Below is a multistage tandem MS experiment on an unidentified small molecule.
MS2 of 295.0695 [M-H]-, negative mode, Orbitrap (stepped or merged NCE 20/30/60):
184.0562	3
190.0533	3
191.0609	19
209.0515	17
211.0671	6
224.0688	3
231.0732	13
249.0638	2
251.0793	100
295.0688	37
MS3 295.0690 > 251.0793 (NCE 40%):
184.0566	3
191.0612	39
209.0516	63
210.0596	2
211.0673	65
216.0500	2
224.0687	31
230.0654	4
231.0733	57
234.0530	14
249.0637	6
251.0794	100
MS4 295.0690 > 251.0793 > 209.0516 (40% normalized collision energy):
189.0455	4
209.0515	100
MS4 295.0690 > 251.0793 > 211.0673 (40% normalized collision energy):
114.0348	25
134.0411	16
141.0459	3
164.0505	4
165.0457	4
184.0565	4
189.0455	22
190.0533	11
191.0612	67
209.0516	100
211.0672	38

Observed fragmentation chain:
C14H10F3N2O2- -(CO2)-> C13H10F3N2- -(F2H4)-> C13H6FN2-
C14H10F3N2O2- -(CO2)-> C13H10F3N2- -(F2H2)-> C13H8FN2-
- Chemical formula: C14H11F3N2O2
- Superclass/class: Trifluoromethylbenzenes
- Candidate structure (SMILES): Cc1c(Nc2ncccc2C(=O)O)cccc1C(F)(F)F
- Which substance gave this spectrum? Flunixin
